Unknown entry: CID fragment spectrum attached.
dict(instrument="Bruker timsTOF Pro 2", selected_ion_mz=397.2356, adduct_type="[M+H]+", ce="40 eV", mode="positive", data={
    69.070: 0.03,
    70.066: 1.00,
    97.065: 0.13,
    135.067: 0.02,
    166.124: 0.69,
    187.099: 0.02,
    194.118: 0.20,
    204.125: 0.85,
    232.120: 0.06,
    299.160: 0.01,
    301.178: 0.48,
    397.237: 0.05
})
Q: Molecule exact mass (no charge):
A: 396.2274
Q: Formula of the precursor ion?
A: C21H29N6O2+
Q: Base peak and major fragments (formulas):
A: 204.125 C10H14N5+, 166.124 C10H16NO+, 70.066 C4H8N+
Q: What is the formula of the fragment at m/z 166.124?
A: C10H16NO+
Q: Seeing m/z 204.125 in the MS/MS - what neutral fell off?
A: C11H15NO2
Q: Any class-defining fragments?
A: 70.066 = pyrrolinium (proline/pyrrolidine immonium)
Q: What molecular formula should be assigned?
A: C21H28N6O2
Q: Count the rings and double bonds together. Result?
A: 11
Q: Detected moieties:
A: amide; aniline nitrogen; pyrrolidine; imidazole
Q: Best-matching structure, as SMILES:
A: c1cnc2ccc(NC3CCN(C(=O)C4CCCN4C(=O)C4CCCC4)C3)nn12
Q: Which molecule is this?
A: 1-(1-cyclopentanecarbonylpyrrolidine-2-carbonyl)-N-{imidazo[1,2-b]pyridazin-6-yl}pyrrolidin-3-amine
